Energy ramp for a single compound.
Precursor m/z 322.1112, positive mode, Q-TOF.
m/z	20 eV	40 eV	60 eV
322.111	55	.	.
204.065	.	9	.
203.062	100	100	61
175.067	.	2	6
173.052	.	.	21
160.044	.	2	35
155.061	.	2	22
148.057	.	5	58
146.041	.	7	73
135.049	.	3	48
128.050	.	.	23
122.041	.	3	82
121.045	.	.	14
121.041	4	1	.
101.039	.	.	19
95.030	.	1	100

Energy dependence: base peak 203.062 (C11H8FN2O+) at low CE -> 95.030 (C6H4F+) at high CE.
ADDUCT: [M+H]+
FRAGMENTS: 203.062 C11H8FN2O+, 173.052 C10H6FN2+, 160.044 C9H5FN2+, 146.041 C9H5FN+, 95.030 C6H4F+
FORMULA: C17H12FN5O
SMILES: Cc1cn(-c2ccc(F)cc2)nc1C(=O)Nc1ccncc1C#N
